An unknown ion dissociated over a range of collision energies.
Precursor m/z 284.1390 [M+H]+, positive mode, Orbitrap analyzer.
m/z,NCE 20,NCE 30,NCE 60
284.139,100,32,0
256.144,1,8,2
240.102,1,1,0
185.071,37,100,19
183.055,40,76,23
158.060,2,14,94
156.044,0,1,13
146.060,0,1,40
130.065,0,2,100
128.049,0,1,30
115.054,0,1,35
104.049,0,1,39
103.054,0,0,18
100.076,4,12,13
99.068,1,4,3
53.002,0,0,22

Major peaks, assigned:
185.071 C11H9N2O+; 183.055 C11H7N2O+; 100.076 C5H10NO+; 53.002 C3HO+
Based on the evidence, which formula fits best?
C16H17N3O2
Connectivity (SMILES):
CC1CN(C(=O)c2cncnc2-c2ccccc2)CCO1
